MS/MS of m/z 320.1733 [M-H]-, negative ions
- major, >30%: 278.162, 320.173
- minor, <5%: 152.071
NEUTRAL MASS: 321.1801
CANDIDATE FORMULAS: C15H23N5O3 (+1.5 ppm), C12H24FN5O4 (-2.0 ppm), C13H20FN9 (-6.2 ppm), C10H21F2N9O (-9.8 ppm); 17 CHNOPSFCl formulas within 10 ppm
FORMULA: C15H23N5O3
PRECURSOR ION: C15H22N5O3-
FRAGMENTS: 278.162 C13H20N5O2-
GROUPS: amide; piperidine; pyrazole
SMILES: CC(=O)N1CCCCC1C(=O)Nc1cnn(CC(=O)N(C)C)c1
INSTRUMENT: Bruker timsTOF Pro 2
COLLISION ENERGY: 20 eV
CCS: 182.9
